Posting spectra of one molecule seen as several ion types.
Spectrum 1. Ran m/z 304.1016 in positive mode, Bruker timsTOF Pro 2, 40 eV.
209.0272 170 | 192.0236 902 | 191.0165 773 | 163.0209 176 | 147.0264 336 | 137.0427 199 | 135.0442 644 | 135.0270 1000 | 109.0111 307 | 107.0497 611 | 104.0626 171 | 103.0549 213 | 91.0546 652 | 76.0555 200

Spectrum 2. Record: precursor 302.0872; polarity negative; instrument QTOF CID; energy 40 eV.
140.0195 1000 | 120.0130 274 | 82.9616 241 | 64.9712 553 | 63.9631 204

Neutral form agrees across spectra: 303.0943 from 304.1016 as [M+H]+, 303.0945 from 302.0872 as [M-H]-.
Formula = C13H18FNO4S
Fragments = from the [M+H]+ precursor, 209.0272 C10H9O3S+; 191.0165 C10H7O2S+; 163.0209 C9H7OS+; 91.0546 C7H7+; 76.0555 C3H7FN+
Smiles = CC(C)c1ccc(C(=O)O)cc1S(=O)(=O)N(C)CCF
